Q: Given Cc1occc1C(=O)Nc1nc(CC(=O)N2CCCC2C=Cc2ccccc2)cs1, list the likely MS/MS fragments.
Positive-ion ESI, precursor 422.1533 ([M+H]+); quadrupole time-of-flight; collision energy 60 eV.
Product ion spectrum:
91.055 = 10 | 109.029 = 100 | 115.055 = 6 | 128.063 = 2 | 129.071 = 6
